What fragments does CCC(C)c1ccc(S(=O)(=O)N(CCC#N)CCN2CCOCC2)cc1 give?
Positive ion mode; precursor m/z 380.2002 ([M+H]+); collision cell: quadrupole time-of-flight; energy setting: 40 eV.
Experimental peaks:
WEAK (<5%):
86.0971 [C5H12N+]
MEDIUM (5-30%):
70.0655 [C4H8N+] / 84.0810 [C5H10N+] / 91.0549 [C7H7+] / 105.0707 [C8H9+] / 161.1082 / 197.0637 [C10H13O2S+] / 293.1318 [C15H21N2O2S+] / 380.1997 [C19H30N3O3S+]
STRONG (>30%):
100.0764 [C5H10NO+] / 114.0921 [C6H12NO+] / 133.1020 [C10H13+]
